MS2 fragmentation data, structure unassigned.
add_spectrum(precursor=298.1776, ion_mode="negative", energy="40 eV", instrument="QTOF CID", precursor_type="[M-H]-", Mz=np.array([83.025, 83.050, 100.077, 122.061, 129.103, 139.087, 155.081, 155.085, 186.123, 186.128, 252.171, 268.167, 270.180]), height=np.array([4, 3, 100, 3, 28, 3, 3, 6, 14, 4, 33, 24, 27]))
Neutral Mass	299.1845
Formula	C14H25N3O4
Rdbe	4
Smiles	CNC(=O)C(C)(C)CNC(=O)CN1CCCCC(O)C1=O
